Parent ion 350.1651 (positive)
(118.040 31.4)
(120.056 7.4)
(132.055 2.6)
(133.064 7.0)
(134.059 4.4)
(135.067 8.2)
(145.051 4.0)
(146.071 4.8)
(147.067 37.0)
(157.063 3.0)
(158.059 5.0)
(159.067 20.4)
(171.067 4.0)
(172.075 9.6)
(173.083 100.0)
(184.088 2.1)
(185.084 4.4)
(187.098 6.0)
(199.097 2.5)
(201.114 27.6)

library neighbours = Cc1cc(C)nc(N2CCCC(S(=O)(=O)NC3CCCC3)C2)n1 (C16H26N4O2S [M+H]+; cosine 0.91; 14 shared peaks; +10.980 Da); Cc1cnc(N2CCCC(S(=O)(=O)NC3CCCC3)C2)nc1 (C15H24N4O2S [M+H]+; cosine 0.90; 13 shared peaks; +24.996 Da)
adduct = [M+H]+
neutral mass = 349.1572
candidate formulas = C8H25ClFN9OS (+0.8 ppm), C16H23N5O2S (+1.7 ppm), C15H28ClN3O2S (-3.6 ppm), C13H22ClF2N7 (-4.3 ppm); 53 CHNOPSFCl formulas within 10 ppm
formula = C16H23N5O2S
smiles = O=S(=O)(NC1CCCC1)C1CCCN(c2nccc3nc[nH]c23)C1
name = N-cyclopentyl-1-{3H-imidazo[4,5-c]pyridin-4-yl}piperidine-3-sulfonamide
instrument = Bruker timsTOF Pro 2
collision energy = 60 eV
ccs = 180.6
